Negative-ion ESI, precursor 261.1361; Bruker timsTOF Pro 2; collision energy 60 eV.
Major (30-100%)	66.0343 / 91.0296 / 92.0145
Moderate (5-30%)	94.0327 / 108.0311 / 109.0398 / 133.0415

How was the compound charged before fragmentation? [M-H]-
Deduce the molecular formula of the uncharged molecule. C13H18N4O2
Formula, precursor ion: C13H17N4O2-
Annotate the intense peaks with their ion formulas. 92.0145 C5H2NO-; 91.0296 C5H3N2-; 66.0343 C4H4N-
Which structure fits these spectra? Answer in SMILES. O=C(N)c1ccc(C(=O)NC2(C3CCNC3)CC2)[nH]1
